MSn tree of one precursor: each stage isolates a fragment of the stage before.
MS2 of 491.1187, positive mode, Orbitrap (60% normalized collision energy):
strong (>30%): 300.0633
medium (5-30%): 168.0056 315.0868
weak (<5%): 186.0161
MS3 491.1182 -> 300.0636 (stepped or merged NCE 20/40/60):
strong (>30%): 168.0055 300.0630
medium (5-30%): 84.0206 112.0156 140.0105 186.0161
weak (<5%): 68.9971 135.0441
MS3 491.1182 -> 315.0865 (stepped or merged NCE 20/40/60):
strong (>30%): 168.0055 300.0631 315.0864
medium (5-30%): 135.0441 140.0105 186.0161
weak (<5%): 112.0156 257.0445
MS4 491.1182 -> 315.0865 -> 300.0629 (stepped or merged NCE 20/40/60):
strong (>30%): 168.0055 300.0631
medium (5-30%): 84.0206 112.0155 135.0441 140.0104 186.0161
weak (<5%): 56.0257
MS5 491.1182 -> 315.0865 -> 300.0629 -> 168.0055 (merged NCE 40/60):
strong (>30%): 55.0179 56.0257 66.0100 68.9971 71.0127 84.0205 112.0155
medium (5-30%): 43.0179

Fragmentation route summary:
C23H23O12+ -(C7H11O6)-> C16H12O6+
C23H23O12+ -(C6H8O6)-> C17H15O6+ -(CH3)-> C16H12O6+
In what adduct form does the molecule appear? [M+H]+. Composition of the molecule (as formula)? C23H22O12. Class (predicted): Phenylpropanoids and polyketides > Flavonoids > Flavonoid glycosides. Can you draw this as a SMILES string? COc1ccc(-c2cc(=O)c3c(O)c(OC)c(OC4OC(C(=O)O)C(O)C(O)C4O)cc3o2)cc1. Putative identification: Comanthoside B. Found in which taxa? Comanthosphace japonica.
